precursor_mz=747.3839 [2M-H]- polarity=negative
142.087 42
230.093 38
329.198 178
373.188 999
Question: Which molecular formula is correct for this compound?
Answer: C19H26N4O4
Question: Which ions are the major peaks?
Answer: 373.188 C19H25N4O4-; 329.198 C18H25N4O2-; 230.093 C12H12N3O2-; 142.087 C7H12NO2-
Question: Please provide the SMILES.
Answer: n1c(C)c(CCC(=O)N2CCCC(C(=O)O)C2C)c(C)c2c(=O)[nH]n(C)c12
Question: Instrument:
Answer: Bruker timsTOF Pro 2
Question: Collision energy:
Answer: stepped 20/40/60 eV
Question: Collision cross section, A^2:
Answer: 263.1
